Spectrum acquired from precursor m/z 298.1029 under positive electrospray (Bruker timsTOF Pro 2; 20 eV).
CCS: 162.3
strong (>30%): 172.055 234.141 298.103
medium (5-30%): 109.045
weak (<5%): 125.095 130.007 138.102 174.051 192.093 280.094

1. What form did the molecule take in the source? [M+H]+
2. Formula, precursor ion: C13H17FN3O2S+
3. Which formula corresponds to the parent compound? C13H16FN3O2S
4. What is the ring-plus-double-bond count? 7
5. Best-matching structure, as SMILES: CC(C)c1cc(NS(=O)(=O)Cc2cccc(F)c2)[nH]n1
6. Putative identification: 1-(3-fluorophenyl)-N-[3-(propan-2-yl)-1H-pyrazol-5-yl]methanesulfonamide
